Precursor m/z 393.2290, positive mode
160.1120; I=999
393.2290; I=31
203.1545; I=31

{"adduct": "[M+H]+", "neutral_mass": "392.2212", "candidate_formulas": "C17H33ClF4N2O (-0.1 ppm), C17H34Cl2N6 (-1.2 ppm), C23H28N4O2 (+1.3 ppm); 28 CHNOPSFCl formulas within 5 ppm", "formula": "C23H28N4O2", "rdbe": "12", "smiles": "CCn1c(CN(C)C2CCCN(c3ccccc3)C2)nc2cc(C(=O)O)ccc21", "instrument": "Orbitrap ID-X", "collision_energy": "NCE 20%"}
